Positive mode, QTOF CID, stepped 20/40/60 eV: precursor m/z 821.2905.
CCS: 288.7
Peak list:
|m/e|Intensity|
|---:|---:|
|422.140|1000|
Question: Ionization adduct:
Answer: [2M+Na]+
Question: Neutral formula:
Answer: C20H19F2N5O2
